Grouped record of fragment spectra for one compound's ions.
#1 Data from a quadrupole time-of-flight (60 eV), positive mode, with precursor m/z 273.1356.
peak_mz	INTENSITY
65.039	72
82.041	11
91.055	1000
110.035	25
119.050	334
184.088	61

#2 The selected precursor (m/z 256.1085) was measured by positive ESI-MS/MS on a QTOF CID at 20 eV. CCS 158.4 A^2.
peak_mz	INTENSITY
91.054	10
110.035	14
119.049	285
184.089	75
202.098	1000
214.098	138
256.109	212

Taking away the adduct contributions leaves 272.1283 from 273.1356 as [M+H]+, 272.1278 from 256.1085 as [M+H-NH3]+.
formula	C14H16N4O2
fragments	from the [M+H]+ precursor, 184.088 C11H10N3+, 119.050 C8H7O+, 91.055 C7H7+
smiles	Cc1ccc(C(=O)Nc2ccn(CCC(N)=O)n2)cc1
name	N-[1-(2-carbamoylethyl)-1H-pyrazol-3-yl]-4-methylbenzamide
